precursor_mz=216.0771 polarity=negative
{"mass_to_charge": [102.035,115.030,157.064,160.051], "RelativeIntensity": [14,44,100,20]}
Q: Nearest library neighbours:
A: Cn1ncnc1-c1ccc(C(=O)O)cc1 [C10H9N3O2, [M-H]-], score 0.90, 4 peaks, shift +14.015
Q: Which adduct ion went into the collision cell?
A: [M-H]-
Q: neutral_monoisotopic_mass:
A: 217.0851
Q: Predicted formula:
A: C11H11N3O2
Q: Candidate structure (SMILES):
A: Cc1nnc(-c2ccc(C(=O)O)cc2)n1C
Q: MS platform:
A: Orbitrap ID-X
Q: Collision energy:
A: 60% (normalized)
